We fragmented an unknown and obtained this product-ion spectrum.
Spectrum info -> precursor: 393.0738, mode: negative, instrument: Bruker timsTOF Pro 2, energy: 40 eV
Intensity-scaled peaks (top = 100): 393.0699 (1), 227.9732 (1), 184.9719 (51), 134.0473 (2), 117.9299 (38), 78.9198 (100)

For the [M-H]- case the neutral comes to 393.0738 + 1.0073 = 394.0811 Da.
Elemental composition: C17H20BrFN4O, +1.6 ppm, RDBE 9.
How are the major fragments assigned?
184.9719 C6H6BrN2-, loss of C11H13FN2O
78.9198 Br-, loss of C17H19FN4O; bromide
Annotation: CN(C)C(CNC(=O)c1[nH]nc(C2CC2)c1Br)c1cccc(F)c1, C17H20BrFN4O
